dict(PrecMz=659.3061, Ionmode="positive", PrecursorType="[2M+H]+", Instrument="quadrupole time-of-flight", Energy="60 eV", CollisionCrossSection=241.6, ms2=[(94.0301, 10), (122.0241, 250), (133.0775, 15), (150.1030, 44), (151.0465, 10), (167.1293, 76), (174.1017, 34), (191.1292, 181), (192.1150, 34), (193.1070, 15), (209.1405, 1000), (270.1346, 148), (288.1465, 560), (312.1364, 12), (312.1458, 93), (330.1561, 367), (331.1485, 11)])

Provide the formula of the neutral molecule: C16H19N5O3. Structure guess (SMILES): CC(=O)Nc1c[nH]nc1C1CCCN(C(=O)c2cccnc2O)C1.
